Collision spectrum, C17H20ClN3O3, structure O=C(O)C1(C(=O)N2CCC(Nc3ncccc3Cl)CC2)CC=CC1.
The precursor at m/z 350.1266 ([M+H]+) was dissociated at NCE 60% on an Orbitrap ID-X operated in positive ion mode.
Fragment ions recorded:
# +++ (30-100%)
55.054 [C4H7+]	56.049 [C3H6N+]	67.054 [C5H7+]	84.081 [C5H10N+]
# ++ (5-30%)
42.034 [C2H4N+]	65.038 [C5H5+]	93.033 [C6H5O+]	129.021 [C5H6ClN2+]	167.037 [C8H8ClN2+]	181.053 [C9H10ClN2+]
# + (0-5%)
44.049 [C2H6N+]	79.054 [C6H7+]	82.065 [C5H8N+]	83.049 [C5H7O+]	106.065 [C7H8N+]	108.081 [C7H10N+]	110.060 [C6H8NO+]	153.021 [C7H6ClN2+]	166.029	195.068 [C10H12ClN2+]
